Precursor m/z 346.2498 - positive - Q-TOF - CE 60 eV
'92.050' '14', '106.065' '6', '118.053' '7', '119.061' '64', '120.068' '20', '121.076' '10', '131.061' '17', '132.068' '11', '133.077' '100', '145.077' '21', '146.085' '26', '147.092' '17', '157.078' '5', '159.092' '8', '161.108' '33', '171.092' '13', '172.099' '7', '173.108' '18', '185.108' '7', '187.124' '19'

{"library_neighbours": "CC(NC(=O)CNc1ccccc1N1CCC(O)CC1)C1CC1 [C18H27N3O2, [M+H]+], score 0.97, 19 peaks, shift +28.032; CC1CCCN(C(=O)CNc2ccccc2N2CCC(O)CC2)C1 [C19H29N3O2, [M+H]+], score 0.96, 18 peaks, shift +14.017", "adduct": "[M+H]+", "neutral_mass": "345.2416", "formula": "C20H31N3O2", "smiles": "C1(CNC(=O)CNc2ccccc2N2CCC(O)CC2)CCCCC1", "name": "N-(cyclohexylmethyl)-2-{[2-(4-hydroxypiperidin-1-yl)phenyl]amino}acetamide"}
